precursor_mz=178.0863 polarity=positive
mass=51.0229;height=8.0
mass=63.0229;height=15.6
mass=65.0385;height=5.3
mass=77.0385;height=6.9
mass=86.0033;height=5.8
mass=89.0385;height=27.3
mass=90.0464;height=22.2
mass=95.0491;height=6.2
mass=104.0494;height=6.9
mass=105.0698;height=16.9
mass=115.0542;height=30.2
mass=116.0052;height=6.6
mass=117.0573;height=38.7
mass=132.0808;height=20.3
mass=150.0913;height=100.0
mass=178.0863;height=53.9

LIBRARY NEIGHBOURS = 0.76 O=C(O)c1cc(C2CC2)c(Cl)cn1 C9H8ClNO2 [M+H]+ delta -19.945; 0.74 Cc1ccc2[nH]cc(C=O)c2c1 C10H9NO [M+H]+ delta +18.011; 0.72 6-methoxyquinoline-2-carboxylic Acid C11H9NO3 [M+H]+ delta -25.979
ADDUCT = [M+H]+
CANDIDATE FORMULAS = C10H11NO2 (+0.3 ppm)
FORMULA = C10H11NO2
FRAGMENTS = 150.0913 C9H12NO+; 117.0573 C8H7N+; 115.0542 C9H7+; 90.0464 C7H6+; 89.0385 C7H5+
NEUTRAL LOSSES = CO (carbon monoxide) to 150.0913
SMILES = O=C(O)c1ccc2c(n1)CCCC2
INSTRUMENT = Orbitrap ID-X, MSn scans merged into one pseudo-MS2
COLLISION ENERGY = merged NCE 20/30/40/45/60
